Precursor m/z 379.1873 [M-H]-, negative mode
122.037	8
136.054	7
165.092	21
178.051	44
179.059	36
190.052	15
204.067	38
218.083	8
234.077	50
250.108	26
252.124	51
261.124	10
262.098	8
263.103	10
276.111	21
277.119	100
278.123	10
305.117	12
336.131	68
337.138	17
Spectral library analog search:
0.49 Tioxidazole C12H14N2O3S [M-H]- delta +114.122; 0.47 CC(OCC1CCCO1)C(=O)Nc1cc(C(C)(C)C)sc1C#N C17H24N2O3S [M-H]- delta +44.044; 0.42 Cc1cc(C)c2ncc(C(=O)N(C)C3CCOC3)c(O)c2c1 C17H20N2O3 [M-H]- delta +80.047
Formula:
C19H28N2O6
Inferred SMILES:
COc1cc(C(=O)N2CCOC(CN(C)CC(=O)O)C2)ccc1OC(C)C
Instrument:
Bruker timsTOF Pro 2
Energy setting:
40 eV
CCS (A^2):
199.8
